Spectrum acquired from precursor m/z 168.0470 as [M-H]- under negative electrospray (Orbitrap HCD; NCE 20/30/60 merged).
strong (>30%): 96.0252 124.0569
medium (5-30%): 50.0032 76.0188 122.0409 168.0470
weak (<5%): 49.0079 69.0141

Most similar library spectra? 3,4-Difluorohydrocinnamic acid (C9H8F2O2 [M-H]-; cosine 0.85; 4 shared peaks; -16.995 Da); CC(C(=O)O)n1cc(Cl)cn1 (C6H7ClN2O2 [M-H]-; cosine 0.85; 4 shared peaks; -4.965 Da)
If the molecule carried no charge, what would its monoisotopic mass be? 169.0539
Which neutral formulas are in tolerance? C8H8FNO2 (+2.2 ppm), C5H9F2NO3 (-4.6 ppm)
What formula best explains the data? C8H8FNO2
Assigned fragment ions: 124.0569 C7H7FN-; 122.0409 C7H5FN-; 96.0252 C5H3FN-; 76.0188 C5H2N-
Neutral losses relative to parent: CO2 (carbon dioxide) to 124.0569; CH2O2 (formic acid (or H2O + CO)) to 122.0409
Report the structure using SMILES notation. O=C(O)CCc1cncc(F)c1
Structure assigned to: 3-(5-fluoropyridin-3-yl)propanoic acid
